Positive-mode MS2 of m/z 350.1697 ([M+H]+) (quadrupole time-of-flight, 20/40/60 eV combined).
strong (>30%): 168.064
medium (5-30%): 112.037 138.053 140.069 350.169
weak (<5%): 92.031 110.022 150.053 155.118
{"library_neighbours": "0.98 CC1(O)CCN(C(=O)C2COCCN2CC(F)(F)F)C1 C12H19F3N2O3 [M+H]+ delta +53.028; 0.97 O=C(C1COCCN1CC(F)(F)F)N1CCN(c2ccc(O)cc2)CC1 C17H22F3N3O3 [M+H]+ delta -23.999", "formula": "C15H22F3N3O3", "smiles": "C1COCC(C(=O)NCC(C)c2c(C)noc2C)N1CC(F)(F)F"}
